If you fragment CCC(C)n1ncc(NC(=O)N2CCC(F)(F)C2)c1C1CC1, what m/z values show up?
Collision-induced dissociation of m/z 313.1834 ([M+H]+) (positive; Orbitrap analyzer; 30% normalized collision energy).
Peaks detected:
# dominant (above 30% of base peak)
150.0662; 206.1290; 257.1211
# intermediate (5-30%)
108.0620; 134.0413; 313.1833
# minor (below 5%)
57.0699; 122.0349
